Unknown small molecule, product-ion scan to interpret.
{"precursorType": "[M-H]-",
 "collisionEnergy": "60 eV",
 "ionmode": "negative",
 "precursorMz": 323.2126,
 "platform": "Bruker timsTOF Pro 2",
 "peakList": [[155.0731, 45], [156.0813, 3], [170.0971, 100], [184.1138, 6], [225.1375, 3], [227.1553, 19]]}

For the [M-H]- case the neutral comes to 323.2126 + 1.0073 = 324.2199 Da.
There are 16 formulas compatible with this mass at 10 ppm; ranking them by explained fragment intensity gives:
C21H28N2O -0.9 ppm, 100%
C14H25FN8 +3.9 ppm, 100%
C9H28N10OS +9.4 ppm, 97%
C11H26F2N8O +0.3 ppm, 73%
C11H29FN8S -6.5 ppm, 71%
Fragments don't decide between C21H28N2O and C14H25FN8 here. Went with C21H28N2O (-0.9 ppm, RDBE 9).
Proposed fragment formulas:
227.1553 C15H19N2-, loss of C6H8O
225.1375 C15H17N2-, loss of C6H10O
184.1138 C13H14N-, loss of C8H13NO
170.0971 C12H12N-, loss of C9H15NO
156.0813 C11H10N-, loss of C10H17NO
155.0731 C11H9N-, loss of C10H18NO
Fragment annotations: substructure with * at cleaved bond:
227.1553 *N1CCC(c2c[nH]c3c(CC)cccc23)CC1
225.1375 *N1CCC(c2c[nH]c3c(CC)cccc23)CC1
156.0813 *C(*)c1c[nH]c2c(CC)cccc12
155.0731 *C(*)c1c[nH]c2c(CC)cccc12
Taken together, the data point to 2-cyclobutyl-1-[4-(7-ethyl-1H-indol-3-yl)piperidin-1-yl]ethan-1-one (C21H28N2O; CCc1cccc2c(C3CCN(C(=O)CC4CCC4)CC3)c[nH]c12).
Be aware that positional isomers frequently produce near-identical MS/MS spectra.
